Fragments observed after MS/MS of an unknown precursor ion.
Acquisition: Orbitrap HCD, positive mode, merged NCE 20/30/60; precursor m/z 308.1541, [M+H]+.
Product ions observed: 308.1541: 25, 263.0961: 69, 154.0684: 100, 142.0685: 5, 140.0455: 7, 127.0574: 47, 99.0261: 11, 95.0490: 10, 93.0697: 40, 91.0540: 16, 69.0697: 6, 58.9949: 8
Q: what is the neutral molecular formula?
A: C14H21N5OS
Q: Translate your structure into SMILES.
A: CN(C)C(=O)c1cn[nH]c1NCc1ncc(C(C)(C)C)s1
